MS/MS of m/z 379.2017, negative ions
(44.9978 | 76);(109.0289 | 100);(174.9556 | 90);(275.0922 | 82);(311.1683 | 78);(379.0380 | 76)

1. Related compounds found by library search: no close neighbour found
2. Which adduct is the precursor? [M+Cl]-
3. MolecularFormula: C18H28N6O
4. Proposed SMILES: Cc1c(NC(=O)N2CCC(c3ccnn3C)CC2)cnn1CC(C)C
5. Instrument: Orbitrap ID-X
6. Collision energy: NCE 20
